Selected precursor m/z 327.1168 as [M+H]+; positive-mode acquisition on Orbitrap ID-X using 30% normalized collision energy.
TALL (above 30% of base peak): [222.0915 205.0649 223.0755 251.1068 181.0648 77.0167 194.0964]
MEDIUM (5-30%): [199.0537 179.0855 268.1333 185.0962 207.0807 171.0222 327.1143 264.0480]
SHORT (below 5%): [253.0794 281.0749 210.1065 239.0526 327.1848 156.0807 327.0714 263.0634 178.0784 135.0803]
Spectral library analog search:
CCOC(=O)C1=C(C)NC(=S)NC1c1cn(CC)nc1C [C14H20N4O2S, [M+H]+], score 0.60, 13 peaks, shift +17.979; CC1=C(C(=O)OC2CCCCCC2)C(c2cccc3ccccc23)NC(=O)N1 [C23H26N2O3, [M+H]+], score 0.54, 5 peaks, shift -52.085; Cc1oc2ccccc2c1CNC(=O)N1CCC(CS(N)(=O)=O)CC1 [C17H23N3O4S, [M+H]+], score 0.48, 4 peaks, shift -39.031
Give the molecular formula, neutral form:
C18H18N2O2S
Assign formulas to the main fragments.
251.1068 C17H15O2+; 223.0755 C15H11O2+; 222.0915 C15H12NO+; 205.0649 C15H9O+; 77.0167 CH5N2S+
Product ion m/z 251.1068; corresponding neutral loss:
CH4N2S
Translate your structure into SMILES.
C1(C)=C(C(=O)OCC)C(c2ccc3ccccc3c2)NC(=S)N1
What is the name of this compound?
ethyl 6-methyl-4-(2-naphthyl)-2-thioxo-1,2,3,4-tetrahydro-5-pyrimidinecarboxylate
